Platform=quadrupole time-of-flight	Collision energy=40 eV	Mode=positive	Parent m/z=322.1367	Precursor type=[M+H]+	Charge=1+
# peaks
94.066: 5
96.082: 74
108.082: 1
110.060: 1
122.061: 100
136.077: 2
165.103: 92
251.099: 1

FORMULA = C16H17F2N3O2
SMILES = O=C(CN1CCC(c2ncco2)CC1)Nc1cc(F)cc(F)c1
